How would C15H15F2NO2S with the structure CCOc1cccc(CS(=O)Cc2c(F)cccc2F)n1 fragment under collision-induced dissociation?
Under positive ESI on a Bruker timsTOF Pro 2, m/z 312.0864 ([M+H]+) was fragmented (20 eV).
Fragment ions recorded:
mz,intensity
109.0532,9
137.0846,100
185.0514,6
312.0868,3
Collision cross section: 162.3
